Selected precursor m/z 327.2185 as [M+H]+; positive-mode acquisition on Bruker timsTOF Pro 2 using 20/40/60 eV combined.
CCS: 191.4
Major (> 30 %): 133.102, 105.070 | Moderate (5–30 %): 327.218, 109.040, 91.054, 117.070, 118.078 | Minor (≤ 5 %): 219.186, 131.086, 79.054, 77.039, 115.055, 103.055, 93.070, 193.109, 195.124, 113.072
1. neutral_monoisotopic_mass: 326.2107
2. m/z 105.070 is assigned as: C8H9+
3. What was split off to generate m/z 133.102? C9H14N4O
4. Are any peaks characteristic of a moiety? 91.054 = benzyl/tropylium, 77.039 = phenyl
5. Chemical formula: C19H26N4O
6. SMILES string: C1CN(C(=O)c2cn[nH]c2C)CCN1Cc1ccc(C(C)C)cc1
7. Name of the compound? 1-(5-methyl-1H-pyrazole-4-carbonyl)-4-{[4-(propan-2-yl)phenyl]methyl}piperazine
